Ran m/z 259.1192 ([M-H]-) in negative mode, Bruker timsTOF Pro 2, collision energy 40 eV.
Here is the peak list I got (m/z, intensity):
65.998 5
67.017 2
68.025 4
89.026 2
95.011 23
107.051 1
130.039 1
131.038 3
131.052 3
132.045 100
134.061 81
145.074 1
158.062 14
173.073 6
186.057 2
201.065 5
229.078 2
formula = C13H16N4O2
smiles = CCOc1ccc(CNC(=O)c2c[nH]nn2)cc1C
name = N-[(4-ethoxy-3-methylphenyl)methyl]-1H-1,2,3-triazole-4-carboxamide
